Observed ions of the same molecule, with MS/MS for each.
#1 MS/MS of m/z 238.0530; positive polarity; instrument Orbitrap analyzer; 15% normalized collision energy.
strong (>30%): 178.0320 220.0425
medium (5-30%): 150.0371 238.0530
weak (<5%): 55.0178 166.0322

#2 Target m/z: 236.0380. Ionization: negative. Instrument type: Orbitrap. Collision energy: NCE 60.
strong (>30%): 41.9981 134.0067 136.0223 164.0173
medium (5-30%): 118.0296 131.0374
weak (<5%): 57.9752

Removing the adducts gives 237.0457 from 238.0530 as [M+H]+, 237.0453 from 236.0380 as [M-H]-.
Formula	C11H11NO3S
Fragments	from the [M-H]- precursor, 164.0173 C8H6NOS-, 136.0223 C7H6NS-, 134.0067 C7H4NS-, 118.0296 C7H4NO-, 41.9981 CNO-
Smiles	O=C(O)CCN1C(=O)CSc2ccccc21
